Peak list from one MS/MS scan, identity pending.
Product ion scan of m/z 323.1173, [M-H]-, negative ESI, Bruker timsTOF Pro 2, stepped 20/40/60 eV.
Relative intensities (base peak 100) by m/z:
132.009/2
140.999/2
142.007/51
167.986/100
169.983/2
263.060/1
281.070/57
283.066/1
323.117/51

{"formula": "C16H21ClN2O3", "smiles": "CC(C)Oc1c(Cl)cccc1NC(=O)C1CCCC(=O)N1C"}
